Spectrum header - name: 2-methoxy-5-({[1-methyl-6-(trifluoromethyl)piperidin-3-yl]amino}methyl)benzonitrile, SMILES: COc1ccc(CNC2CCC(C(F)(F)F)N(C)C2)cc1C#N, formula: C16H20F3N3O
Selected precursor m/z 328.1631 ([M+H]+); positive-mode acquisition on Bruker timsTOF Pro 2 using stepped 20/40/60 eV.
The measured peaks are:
over 30%: 166.084. 5 to 30%: 91.055	146.060. up to 5%: 97.089	138.053	328.163.
